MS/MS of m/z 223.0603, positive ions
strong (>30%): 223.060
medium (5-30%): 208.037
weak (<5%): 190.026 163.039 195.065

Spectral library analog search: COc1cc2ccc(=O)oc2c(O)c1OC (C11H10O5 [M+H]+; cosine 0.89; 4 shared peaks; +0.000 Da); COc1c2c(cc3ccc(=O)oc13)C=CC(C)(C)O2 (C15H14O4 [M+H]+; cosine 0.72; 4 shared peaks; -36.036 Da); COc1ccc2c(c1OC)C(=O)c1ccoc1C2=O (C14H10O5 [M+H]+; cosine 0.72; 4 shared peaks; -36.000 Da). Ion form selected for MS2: [M+H]+. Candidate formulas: C11H10O5 (+0.9 ppm), C9H12F2O2S (+1.9 ppm), C8H11FO6 (-4.2 ppm), C6H11ClN4O3 (+4.8 ppm); 6 CHNOPSFCl formulas within 5 ppm. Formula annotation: C11H10O5. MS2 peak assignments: 208.037 C10H8O5+, 190.026 C10H6O4+. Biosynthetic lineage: Shikimates and Phenylpropanoids / Coumarins / Simple coumarins. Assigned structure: COc1cc2ccc(=O)oc2c(OC)c1O. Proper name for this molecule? Isofraxidin. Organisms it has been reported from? Eleutherococcus senticosus, Artemisia minor and 26 more. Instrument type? Orbitrap ID-X. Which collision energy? NCE 20%.
